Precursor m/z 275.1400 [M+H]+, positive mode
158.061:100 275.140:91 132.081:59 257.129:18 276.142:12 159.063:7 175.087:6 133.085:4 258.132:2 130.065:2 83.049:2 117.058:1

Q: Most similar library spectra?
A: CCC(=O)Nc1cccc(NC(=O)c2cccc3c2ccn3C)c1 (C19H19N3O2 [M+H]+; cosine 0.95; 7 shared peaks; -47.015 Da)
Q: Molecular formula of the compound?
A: C15H18N2O3
Q: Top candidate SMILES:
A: Cn1ccc2c(C(=O)NC3CC(O)C(O)C3)cccc21
Q: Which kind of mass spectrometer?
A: Bruker timsTOF Pro 2
Q: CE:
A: 20 eV
